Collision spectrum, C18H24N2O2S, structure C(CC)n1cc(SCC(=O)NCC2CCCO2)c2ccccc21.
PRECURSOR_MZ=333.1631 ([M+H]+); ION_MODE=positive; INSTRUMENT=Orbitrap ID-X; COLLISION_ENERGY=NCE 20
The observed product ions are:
-----
333.1628 [89] C18H25N2O2S+
315.1528 [3] C18H23N2OS+
232.0790 [6] C13H14NOS+
204.0842 [2] C12H14NS+
190.0685 [44] C11H12NS+
174.0583 [8] C7H12NO2S+
102.0911 [100] C5H12NO+
85.0645 [7] C5H9O+
-----
